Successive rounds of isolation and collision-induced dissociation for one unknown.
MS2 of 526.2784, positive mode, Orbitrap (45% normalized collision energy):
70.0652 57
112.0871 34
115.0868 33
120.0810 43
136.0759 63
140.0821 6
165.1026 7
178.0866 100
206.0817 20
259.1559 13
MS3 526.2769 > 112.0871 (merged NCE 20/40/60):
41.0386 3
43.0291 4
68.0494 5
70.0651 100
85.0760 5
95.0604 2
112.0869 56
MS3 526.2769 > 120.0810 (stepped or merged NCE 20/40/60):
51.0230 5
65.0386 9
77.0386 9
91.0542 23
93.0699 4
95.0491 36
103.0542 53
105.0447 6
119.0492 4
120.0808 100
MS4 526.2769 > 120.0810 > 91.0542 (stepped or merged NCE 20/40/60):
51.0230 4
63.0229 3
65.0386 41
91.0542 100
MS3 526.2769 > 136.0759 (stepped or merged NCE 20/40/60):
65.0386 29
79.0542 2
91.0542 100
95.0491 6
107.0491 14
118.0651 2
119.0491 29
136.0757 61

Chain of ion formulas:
C26H36N7O5+ -(C21H26N4O5)-> C5H10N3+
C26H36N7O5+ -(C18H26N6O5)-> C8H10N+ -(CH3N)-> C7H7+
C26H36N7O5+ -(C18H26N6O4)-> C8H10NO+
PRECURSOR_TYPE:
[M+H]+
Candidate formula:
C26H35N7O5
Best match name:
DTP3
Best-matching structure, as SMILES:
CC(=O)NC(Cc1ccc(O)cc1)C(=O)NC(CCCN=C(N)N)C(=O)NC(Cc1ccccc1)C(N)=O
